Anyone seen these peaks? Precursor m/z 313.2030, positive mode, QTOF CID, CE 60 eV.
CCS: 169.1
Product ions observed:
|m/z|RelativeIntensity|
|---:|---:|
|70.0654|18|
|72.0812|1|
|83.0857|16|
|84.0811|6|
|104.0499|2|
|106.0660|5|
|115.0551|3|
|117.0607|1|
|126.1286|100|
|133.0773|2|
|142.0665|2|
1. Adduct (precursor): [M+H]+
2. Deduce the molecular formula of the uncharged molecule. C18H24N4O
3. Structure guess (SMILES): CC1CCC(C)N1C(C)C(=O)Nc1c[nH]nc1-c1ccccc1
